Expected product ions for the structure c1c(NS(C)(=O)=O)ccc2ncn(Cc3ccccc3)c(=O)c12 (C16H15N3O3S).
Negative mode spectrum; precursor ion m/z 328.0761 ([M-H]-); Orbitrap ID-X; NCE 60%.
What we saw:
Intense (> 30 %):
158.036; 159.044; 237.022
Moderate (5–30 %):
76.970; 115.030; 249.092
Faint (≤ 5 %):
250.099
